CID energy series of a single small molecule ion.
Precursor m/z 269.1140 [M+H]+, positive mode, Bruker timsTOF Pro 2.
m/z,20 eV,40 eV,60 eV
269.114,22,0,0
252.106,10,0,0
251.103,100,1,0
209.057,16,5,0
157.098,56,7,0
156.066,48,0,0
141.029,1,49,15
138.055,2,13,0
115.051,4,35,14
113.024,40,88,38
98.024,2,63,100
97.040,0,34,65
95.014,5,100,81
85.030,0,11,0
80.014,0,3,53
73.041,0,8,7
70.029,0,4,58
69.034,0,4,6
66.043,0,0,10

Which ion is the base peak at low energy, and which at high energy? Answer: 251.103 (C12H15N2O4+) and 98.024 (C4H4NO2+), respectively.
{"fragments": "251.103 C12H15N2O4+; 209.057 C9H9N2O4+; 157.098 C7H13N2O2+; 156.066 C7H10NO3+; 141.029 C5H5N2O3+; 138.055 C7H8NO2+; 115.051 C4H7N2O2+; 113.024 C5H5O3+", "formula": "C12H16N2O5", "smiles": "CC(C)N1C(=O)CC(NC(=O)C2(C(=O)O)CC2)C1=O", "name": "1-{[2,5-dioxo-1-(propan-2-yl)pyrrolidin-3-yl]carbamoyl}cyclopropane-1-carboxylic acid"}
